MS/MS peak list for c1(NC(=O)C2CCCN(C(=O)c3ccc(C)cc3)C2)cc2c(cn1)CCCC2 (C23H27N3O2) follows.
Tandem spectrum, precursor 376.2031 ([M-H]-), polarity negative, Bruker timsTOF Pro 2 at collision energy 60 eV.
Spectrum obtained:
Large (over 30%)	147.0926 [C9H11N2-]
Medium (5 to 30%)	91.0559 [C7H7-]; 133.0654 [C9H9O-]; 145.0763 [C9H9N2-]; 160.0762 [C10H10NO-]
Small (up to 5%)	119.0614 [C7H7N2-]
